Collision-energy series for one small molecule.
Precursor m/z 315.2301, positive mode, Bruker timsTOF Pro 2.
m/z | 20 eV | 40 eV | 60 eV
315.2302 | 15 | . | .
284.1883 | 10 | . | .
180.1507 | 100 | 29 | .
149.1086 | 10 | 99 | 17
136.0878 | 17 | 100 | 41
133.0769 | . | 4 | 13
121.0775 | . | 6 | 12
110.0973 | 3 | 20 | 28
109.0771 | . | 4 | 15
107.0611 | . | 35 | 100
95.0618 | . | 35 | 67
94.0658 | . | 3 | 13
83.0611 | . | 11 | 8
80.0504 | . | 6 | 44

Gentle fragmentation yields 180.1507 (C10H18N3+) as the main ion, while stronger fragmentation makes 107.0611 (C6H7N2+) the main ion.
ADDUCT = [M+H]+
FRAGMENTS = 284.1883 C16H22N5+; 180.1507 C10H18N3+; 149.1086 C9H13N2+; 136.0878 C7H10N3+; 133.0769 C8H9N2+; 121.0775 C7H9N2+; 110.0973 C7H12N+; 109.0771 C6H9N2+
FORMULA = C17H26N6
SMILES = C1CC(CNc2nc(C)cnc2C)C(c2ccnn2C)N(C)C1
